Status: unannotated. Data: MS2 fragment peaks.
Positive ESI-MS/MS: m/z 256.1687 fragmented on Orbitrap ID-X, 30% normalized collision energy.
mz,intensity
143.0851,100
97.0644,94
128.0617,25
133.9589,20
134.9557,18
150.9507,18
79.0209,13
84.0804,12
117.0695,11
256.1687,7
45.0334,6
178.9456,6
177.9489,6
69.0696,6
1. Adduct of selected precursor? [M+H-H2O]+
2. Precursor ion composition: C17H22NO+
3. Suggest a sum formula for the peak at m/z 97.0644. C6H9O+
4. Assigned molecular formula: C17H23NO2
5. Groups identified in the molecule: amide; benzene ring
6. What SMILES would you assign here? CC1(C)CC1C(=O)NCC1CCC(c2ccccc2)O1
